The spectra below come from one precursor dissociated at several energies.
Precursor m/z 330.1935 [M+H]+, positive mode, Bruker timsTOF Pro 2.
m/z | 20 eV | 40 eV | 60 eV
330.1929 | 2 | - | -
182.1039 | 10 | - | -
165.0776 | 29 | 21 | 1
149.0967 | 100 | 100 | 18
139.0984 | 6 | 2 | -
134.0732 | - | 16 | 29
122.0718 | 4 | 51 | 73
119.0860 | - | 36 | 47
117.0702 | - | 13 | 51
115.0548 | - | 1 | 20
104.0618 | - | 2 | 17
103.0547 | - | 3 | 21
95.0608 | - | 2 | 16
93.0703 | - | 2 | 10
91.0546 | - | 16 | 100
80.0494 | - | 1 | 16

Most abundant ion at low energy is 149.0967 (C10H13O+); at high energy it is 91.0546 (C7H7+).
1. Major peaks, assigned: 182.1039 C7H12N5O+, 165.0776 C7H9N4O+, 149.0967 C10H13O+, 122.0718 C6H8N3+, 119.0860 C9H11+, 117.0702 C9H9+, 115.0548 C9H7+, 104.0618 C8H8+
2. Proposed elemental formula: C17H23N5O2
3. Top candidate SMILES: COc1ccc(C)cc1C(C)NC(=O)NCCNc1ncccn1
